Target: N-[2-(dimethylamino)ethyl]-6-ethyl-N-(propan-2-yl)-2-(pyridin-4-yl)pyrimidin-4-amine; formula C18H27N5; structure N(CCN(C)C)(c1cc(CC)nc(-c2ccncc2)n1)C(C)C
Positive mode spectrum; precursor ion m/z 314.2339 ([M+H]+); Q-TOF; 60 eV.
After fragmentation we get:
{"Mz": [80.050,105.045,107.061,108.069,123.092,184.088,212.106,227.130],
 "abundance": [23,48,35,35,12,20,77,100]}
CCS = 178.9
